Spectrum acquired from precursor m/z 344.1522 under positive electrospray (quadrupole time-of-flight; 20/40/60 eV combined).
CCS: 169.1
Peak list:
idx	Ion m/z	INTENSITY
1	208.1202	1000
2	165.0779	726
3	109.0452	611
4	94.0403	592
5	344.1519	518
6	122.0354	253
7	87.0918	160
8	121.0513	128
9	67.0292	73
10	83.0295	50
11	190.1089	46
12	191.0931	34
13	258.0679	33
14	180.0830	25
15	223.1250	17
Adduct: [M+H]+
Formula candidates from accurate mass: C17H18FN5O2 (+1.4 ppm), C11H23ClFN5O4 (+7.8 ppm), C19H21NO5 (+8.6 ppm); 50 CHNOPSFCl formulas within 10 ppm
Which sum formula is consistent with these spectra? C17H18FN5O2
Which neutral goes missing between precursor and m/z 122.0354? C12H15FN2O
What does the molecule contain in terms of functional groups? amide, benzene ring, piperazine, aryl fluoride
Enter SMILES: Nc1nccnc1C(=O)N1CCN(C(=O)Cc2ccc(F)cc2)CC1
